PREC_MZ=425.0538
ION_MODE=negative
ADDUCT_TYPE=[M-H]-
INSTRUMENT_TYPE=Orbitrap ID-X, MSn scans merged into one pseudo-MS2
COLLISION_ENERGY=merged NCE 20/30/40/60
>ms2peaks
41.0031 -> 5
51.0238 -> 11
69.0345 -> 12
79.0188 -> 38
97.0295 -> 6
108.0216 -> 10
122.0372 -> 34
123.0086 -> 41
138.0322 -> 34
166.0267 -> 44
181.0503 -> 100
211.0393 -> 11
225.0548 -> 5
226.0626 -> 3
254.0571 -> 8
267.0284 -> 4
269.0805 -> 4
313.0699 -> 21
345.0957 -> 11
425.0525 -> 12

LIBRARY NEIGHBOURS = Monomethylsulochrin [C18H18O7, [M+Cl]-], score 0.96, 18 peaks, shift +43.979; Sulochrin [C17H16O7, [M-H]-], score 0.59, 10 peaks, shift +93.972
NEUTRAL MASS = 426.0621
CANDIDATE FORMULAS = C18H18O10S (-2.3 ppm), C19H20Cl2F4S (+2.8 ppm), C18H15FO11 (+2.9 ppm), C9H17F6N2O8P (-3.7 ppm); 162 CHNOPSFCl formulas within 5 ppm
FORMULA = C18H18O10S
PRECURSOR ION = C18H17O10S-
RDBE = 10
GROUPS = ester; ketone; phenol; methoxy; sulfate ester; benzene ring
SMILES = COC(=O)c1cc(OS(=O)(=O)O)cc(OC)c1C(=O)c1c(O)cc(C)cc1OC
